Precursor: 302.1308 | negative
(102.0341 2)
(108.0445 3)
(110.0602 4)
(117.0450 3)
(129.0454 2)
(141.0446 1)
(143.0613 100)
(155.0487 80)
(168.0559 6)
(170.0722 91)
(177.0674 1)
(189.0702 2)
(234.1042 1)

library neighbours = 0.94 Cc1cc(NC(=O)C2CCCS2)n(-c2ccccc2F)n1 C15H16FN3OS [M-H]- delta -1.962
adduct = [M-H]-
candidate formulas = C16H18FN3O2 (-0.8 ppm), C7H20F2N7O2P (-1.1 ppm), C9H23F2N5S2 (+5.9 ppm), C14H23FNO3P (-6.2 ppm), C10H20F3N3O4 (-8.3 ppm); 28 CHNOPSFCl formulas within 10 ppm
formula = C16H18FN3O2
fragments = 170.0722 C10H8N3-, 168.0559 C10H6N3-, 143.0613 C9H7N2-
smiles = Cc1cc(NC(=O)C2CCOCC2)n(-c2ccccc2F)n1
instrument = Bruker timsTOF Pro 2
collision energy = 40 eV
ccs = 184.7
